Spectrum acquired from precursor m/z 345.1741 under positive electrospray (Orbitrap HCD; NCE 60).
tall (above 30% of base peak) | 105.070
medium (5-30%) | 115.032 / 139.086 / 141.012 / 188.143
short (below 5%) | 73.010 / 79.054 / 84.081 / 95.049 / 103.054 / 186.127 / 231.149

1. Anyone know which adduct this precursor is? [M+H]+
2. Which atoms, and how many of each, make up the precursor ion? C18H25N4OS+
3. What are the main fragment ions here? 231.149 C14H19N2O+, 188.143 C13H18N+, 141.012 C5H5N2OS+, 139.086 C7H11N2O+, 115.032 C4H7N2S+, 105.070 C8H9+, 103.054 C8H7+, 79.054 C6H7+
4. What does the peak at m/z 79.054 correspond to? C6H7+
5. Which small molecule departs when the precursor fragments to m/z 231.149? C4H6N2S
6. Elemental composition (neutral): C18H24N4OS
7. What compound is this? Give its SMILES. Cc1cnc(NC(=O)NC2CCN(CCc3ccccc3)CC2)s1
